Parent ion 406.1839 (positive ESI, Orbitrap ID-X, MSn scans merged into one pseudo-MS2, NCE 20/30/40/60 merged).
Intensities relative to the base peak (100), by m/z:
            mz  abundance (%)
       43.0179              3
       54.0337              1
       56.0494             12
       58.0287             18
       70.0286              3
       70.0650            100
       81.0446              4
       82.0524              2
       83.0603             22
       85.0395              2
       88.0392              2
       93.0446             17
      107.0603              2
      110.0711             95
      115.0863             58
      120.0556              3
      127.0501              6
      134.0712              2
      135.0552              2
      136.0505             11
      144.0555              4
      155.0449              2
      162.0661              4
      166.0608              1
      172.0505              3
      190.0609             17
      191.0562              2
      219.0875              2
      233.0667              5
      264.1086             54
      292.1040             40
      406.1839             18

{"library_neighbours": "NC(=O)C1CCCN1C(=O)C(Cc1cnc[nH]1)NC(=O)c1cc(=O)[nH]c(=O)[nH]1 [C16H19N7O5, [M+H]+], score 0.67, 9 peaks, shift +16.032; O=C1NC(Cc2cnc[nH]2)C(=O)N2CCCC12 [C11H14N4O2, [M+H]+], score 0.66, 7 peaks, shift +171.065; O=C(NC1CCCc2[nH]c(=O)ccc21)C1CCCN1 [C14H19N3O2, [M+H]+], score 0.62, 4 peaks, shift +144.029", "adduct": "[M+H]+", "formula": "C17H23N7O5", "fragments": "115.0863 C5H11N2O+; 110.0711 C5H8N3+; 70.0650 C4H8N+", "class": "Carboxylic acids and derivatives / Amino acids, peptides, and analogues", "name": "Taltirelin", "smiles": "CN1C(=O)CC(C(=O)NC(Cc2cnc[nH]2)C(=O)N2CCCC2C(N)=O)NC1=O"}
